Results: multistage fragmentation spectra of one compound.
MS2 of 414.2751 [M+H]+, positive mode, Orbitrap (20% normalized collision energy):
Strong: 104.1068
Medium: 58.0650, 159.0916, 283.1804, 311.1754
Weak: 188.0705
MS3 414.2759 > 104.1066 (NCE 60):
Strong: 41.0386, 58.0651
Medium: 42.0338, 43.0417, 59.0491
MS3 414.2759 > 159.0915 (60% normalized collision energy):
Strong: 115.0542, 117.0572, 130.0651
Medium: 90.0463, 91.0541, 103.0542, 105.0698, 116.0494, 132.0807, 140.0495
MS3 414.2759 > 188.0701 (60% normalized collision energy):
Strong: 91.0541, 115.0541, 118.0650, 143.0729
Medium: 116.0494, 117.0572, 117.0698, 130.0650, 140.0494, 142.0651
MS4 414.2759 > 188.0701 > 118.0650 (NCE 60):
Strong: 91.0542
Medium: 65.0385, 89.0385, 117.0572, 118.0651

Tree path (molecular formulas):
C24H36N3O3+ -(C19H22N2O2)-> C5H14NO+
C24H36N3O3+ -(C14H25NO3)-> C10H11N2+
FORMULA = C24H35N3O3
NAME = N-(3-ETHOXYPROPYL)-3-(1H-INDOL-3-YL)-2-[(4-METHYLCYCLOHEXYL)FORMAMIDO]PROPANAMIDE
SMILES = CCOCCCNC(=O)C(Cc1c[nH]c2ccccc12)NC(=O)C1CCC(C)CC1
